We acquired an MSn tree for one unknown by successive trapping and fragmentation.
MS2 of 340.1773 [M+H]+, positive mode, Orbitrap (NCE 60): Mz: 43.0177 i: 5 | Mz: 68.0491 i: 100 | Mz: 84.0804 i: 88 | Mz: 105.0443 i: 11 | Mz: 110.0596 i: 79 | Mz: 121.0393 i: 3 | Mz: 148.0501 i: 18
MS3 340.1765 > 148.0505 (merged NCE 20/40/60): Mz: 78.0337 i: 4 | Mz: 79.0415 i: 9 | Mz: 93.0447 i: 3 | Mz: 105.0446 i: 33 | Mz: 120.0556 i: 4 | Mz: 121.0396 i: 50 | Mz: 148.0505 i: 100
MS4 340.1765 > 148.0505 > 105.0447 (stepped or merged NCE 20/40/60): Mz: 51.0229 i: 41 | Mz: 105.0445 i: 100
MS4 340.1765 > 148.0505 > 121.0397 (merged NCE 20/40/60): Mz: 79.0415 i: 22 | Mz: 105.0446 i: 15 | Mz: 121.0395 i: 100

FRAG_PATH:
C18H22N5O2+ -(C11H16N2O)-> C7H6N3O+ -(CHNO)-> C6H5N2+
C18H22N5O2+ -(C11H16N2O)-> C7H6N3O+ -(CHN)-> C6H5N2O+
Formula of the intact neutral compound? C18H21N5O2. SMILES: Cc1noc(C)c1CN1CCCCC1c1nc(-c2cccnc2)no1. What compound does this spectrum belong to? 3-(5-{1-[(3,5-DIMETHYL-1,2-OXAZOL-4-YL)METHYL]PIPERIDIN-2-YL}-1,2,4-OXADIAZOL-3-YL)PYRIDINE.
